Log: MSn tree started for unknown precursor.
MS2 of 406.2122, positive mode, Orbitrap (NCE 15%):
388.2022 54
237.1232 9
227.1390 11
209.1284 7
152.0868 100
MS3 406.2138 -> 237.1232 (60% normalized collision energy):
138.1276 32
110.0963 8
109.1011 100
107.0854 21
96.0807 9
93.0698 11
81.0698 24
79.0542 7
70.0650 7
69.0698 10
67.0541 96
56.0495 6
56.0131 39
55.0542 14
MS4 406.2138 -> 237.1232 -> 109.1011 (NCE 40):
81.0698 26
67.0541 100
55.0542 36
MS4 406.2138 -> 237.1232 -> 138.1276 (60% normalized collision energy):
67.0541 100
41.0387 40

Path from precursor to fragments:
C21H29FN3O4+ -(C9H12FNO)-> C12H17N2O3+ -(C4H4N2O3)-> C8H13+
C21H29FN3O4+ -(C9H12FNO)-> C12H17N2O3+ -(C3HNO3)-> C9H16N+
Adduct: [M+H]+
Formula: C21H28FN3O4
Smiles: CC1CC(C)CC2(C1)NC(=O)N(CC(=O)NC(C)C(O)c1ccc(F)cc1)C2=O
